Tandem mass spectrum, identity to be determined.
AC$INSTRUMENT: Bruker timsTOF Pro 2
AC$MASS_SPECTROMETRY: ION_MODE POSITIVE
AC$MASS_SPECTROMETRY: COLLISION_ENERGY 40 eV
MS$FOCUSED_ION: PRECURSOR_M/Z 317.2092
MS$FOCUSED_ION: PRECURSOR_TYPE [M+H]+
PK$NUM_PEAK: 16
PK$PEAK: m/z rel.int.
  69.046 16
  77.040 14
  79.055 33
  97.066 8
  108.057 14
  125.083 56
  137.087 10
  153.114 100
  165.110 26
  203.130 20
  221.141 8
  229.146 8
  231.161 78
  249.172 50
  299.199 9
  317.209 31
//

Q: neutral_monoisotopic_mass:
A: 316.2012
Q: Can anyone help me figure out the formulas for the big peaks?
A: 249.172 C13H21N4O+, 231.161 C13H19N4+, 153.114 C7H13N4+, 125.083 C5H9N4+, 79.055 C6H7+
Q: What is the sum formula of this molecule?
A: C16H24N6O
Q: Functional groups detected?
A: alcohol, aniline nitrogen, pyrazole, pyrimidine
Q: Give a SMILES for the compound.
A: CCNc1nc(C)cc(NC2CC(Cn3cccn3)CC2O)n1
